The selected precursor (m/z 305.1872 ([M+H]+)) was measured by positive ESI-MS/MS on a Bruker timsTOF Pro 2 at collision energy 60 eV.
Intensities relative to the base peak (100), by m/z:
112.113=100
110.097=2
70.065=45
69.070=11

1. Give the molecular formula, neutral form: C17H24N2O3
2. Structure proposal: O1CCCOc2ccc(NC(=O)CN3CCC(C)CC3)cc21
